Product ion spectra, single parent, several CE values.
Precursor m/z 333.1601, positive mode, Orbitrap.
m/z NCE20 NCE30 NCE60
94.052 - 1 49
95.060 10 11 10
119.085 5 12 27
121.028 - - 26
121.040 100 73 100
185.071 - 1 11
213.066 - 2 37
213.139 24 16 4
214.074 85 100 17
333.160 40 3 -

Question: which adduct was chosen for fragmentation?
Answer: [M+H]+
Question: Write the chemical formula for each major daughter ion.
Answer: 214.074 C12H10N2O2+; 213.066 C12H9N2O2+; 185.071 C11H9N2O+; 121.040 C6H5N2O+; 121.028 C7H5O2+; 119.085 C9H11+; 95.060 C5H7N2+; 94.052 C5H6N2+
Question: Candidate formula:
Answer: C21H20N2O2
Question: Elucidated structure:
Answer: CCc1ccccc1COc1ccccc1C(=O)Nc1cccnc1
Question: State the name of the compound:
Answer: Ly93
